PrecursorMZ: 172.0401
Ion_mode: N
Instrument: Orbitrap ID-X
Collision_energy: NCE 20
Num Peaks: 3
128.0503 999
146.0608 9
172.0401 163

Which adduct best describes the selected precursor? [M-H]-
Which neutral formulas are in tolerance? C10H7NO2 (-1.7 ppm), C5H8ClN5 (+3.2 ppm)
Which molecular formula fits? C10H7NO2
Fragment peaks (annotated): 128.0503 C9H6N-
How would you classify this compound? Organoheterocyclic compounds / Quinolines and derivatives
Elucidated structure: O=C(O)c1cnc2ccccc2c1
Known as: Quinoline-3-carboxylic acid
